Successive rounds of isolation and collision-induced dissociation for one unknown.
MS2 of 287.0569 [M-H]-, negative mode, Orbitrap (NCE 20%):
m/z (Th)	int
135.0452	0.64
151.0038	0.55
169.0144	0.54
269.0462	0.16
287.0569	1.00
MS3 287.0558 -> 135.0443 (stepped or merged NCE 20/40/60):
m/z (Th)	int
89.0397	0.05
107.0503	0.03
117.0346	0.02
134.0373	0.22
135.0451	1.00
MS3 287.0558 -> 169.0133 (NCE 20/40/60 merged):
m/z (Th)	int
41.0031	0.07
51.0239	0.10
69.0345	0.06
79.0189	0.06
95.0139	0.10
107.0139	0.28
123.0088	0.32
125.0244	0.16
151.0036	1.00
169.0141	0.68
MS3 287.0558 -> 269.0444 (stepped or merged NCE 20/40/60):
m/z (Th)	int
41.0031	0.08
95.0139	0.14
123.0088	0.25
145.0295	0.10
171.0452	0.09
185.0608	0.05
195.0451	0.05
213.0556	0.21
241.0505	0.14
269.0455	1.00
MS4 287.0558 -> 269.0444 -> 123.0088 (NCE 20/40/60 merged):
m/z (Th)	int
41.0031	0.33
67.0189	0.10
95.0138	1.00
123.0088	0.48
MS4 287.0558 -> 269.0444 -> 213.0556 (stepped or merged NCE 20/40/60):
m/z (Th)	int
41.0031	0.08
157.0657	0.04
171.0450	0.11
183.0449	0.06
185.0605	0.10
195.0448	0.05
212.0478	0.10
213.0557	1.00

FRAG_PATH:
C15H11O6- -(C7H4O4)-> C8H7O2-
C15H11O6- -(H2O)-> C15H9O5- -(C9H6O2)-> C6H3O3-
C15H11O6- -(H2O)-> C15H9O5- -(C2O2)-> C13H9O3-
FORMULA	C15H12O6
NAME	Isookanin
SMILES	O=C1CC(c2ccc(O)c(O)c2)Oc2c1ccc(O)c2O
